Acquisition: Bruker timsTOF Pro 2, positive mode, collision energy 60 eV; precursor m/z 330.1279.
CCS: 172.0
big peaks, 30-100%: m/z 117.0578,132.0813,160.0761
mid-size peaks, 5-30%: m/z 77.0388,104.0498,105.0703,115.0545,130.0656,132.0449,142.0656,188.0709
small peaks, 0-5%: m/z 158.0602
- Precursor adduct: [M+H]+
- Molecular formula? C17H19N3O2S
- Which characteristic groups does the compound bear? amide; lactam; benzene ring; thiazole
- Canonical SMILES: Cc1cnc(C(C)NC(=O)c2ccccc2N2CCCC2=O)s1
